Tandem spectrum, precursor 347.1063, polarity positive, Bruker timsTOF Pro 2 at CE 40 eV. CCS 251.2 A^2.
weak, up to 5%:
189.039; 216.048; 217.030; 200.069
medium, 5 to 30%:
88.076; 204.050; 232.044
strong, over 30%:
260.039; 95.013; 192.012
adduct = [M+H]+
neutral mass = 346.0987
precursor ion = C17H19N2O4S+
fragments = 260.039 C13H10NO3S+, 232.044 C12H10NO2S+, 192.012 C9H6NO2S+, 95.013 C5H3O2+, 88.076 C4H10NO+
formula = C17H18N2O4S
groups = amide, morpholine, furan, thiophene
smiles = c12c(sc(NC(=O)c3ccco3)c1C(=O)N1CCOCC1)CCC2
